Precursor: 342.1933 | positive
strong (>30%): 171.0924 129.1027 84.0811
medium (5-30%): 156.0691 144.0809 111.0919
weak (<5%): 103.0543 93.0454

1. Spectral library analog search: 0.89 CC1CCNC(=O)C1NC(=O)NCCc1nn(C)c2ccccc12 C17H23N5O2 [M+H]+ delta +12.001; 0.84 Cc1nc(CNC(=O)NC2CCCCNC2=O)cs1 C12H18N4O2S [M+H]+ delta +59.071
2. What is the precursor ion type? [M+H]+
3. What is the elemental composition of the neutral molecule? C18H23N5O2
4. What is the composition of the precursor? C18H24N5O2+
5. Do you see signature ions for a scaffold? 84.0811 = tetrahydropyridinium (piperidine type)
6. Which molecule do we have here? 3-(4-methyl-2-oxopiperidin-3-yl)-1-{1-[2-(1H-pyrazol-1-yl)phenyl]ethyl}urea
7. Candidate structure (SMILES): CC(NC(=O)NC1C(=O)NCCC1C)c1ccccc1-n1cccn1
8. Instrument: Bruker timsTOF Pro 2
9. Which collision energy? 40 eV
10. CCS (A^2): 181.3
